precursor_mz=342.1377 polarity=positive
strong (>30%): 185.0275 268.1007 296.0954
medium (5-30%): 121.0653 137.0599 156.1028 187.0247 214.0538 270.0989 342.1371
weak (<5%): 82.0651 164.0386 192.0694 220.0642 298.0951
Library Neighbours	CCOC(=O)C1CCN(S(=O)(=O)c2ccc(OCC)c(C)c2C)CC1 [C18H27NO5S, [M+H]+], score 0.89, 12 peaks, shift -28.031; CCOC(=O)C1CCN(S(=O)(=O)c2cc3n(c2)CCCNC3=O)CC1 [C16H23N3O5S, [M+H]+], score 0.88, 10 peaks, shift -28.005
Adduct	[M+H]+
Neutral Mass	341.1297
Candidate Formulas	C13H24FNO6S (-1.2 ppm), C11H18F3N5O4 (-1.9 ppm), C16H23NO5S (+2.1 ppm), C14H25F2NO2S2 (+2.8 ppm), C10H21F5N3O2P (+3.7 ppm); 53 CHNOPSFCl formulas within 10 ppm
Formula	C16H23NO5S
Smiles	O(C)c1cc(C)ccc1S(=O)(=O)N1CCC(C(=O)OCC)CC1
Instrument	Bruker timsTOF Pro 2
Collision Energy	20 eV
Ccs	174.4
